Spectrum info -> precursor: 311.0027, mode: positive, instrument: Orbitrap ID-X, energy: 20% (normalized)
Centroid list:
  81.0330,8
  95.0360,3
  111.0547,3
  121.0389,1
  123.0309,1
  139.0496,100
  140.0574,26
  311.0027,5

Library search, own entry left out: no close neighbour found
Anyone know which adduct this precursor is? [M+H]+
Molecular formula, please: C12H11BrN2O3
How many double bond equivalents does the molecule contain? 8
Structure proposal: NNC(=O)c1ccc(COc2ccccc2Br)o1
